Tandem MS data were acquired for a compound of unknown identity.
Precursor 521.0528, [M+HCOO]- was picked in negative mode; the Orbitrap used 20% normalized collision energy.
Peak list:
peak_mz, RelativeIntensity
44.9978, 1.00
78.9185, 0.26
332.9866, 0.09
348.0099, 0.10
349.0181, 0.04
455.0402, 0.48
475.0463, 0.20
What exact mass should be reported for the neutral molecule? 476.0547
Precursor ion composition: C23H20BrF2N2O5-
Formula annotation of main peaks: 475.0463 C22H18BrF2N2O3-, 455.0402 C22H17BrFN2O3-, 349.0181 C15H14BrN2O3-, 332.9866 C14H10BrN2O3-, 78.9185 Br-
Which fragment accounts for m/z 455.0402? C22H17BrFN2O3-
In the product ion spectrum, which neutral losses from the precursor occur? CH2O2 (formic acid from the adduct) to 475.0463
Which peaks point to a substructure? 78.9185 = bromide
Predicted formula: C22H19BrF2N2O3
Index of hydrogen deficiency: 13
Compound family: Benzene and substituted derivatives / Benzoic acids and derivatives
Which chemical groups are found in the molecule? amide, benzene ring, pyridine, aryl fluoride, aryl bromide
Putative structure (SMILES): CNC(=O)c1ccc(C)c(-n2c(C)cc(OCc3ccc(F)cc3F)c(Br)c2=O)c1
